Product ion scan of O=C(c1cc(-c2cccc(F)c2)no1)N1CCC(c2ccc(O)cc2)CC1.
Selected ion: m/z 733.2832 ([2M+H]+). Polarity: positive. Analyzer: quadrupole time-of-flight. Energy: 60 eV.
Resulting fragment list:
162.0351 1.00 (C9H5FNO+)
273.1021 0.16 (C18H13N2O+)
84.0795 0.09 (C5H10N+)
178.1232 0.09 (C11H16NO+)
273.1075 0.08
176.0722 0.06
133.0973 0.05
161.0983 0.05
204.1019 0.03 (C12H14NO2+)
107.0486 0.03 (C7H7O+)
133.0643 0.02 (C9H9O+)
CCS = 281.7
